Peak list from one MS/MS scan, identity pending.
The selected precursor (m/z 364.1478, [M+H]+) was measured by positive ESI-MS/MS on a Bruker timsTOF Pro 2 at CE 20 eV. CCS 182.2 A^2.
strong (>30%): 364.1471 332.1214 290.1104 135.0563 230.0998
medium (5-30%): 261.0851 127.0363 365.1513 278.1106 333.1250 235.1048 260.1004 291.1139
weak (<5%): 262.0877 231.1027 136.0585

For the [M+H]+ case the neutral comes to 364.1478 - 1.0073 = 363.1405 Da.
Formula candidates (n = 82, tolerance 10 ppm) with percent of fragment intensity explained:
C13H25N5O3S2 +1.8 ppm, 92%
C18H19F2N3O3 +3.0 ppm, 95%
C12H21N5O8 +4.2 ppm, 94%
Explained-intensity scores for C18H19F2N3O3 and C12H21N5O8 are indistinguishable; the molecular formula is C18H19F2N3O3 (+3.0 ppm, RDBE 10).
Fragment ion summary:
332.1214 C17H16F2N3O2+, loss of methanol (CH4O)
290.1104 C15H14F2N3O+, loss of C3H6O2 (methyl acetate or propionic acid)
261.0851 C14H11F2N2O+, loss of C4H9NO2
230.0998 C11H14F2NO2+, loss of C7H6N2O
127.0363 C7H5F2+, loss of C11H15N3O3
For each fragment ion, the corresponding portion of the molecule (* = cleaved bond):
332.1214 *C(=O)CCN(Cc1cccc(F)c1F)C(=O)c1cc(C2CC2)[nH]n1
290.1104 *CN(Cc1cccc(F)c1F)C(=O)c1cc(C2CC2)[nH]n1
230.0998 *N(CCC(=O)OC)Cc1cccc(F)c1F
127.0363 *Cc1cccc(F)c1F
These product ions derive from COC(=O)CCN(Cc1cccc(F)c1F)C(=O)c1cc(C2CC2)[nH]n1, molecular formula C18H19F2N3O3.
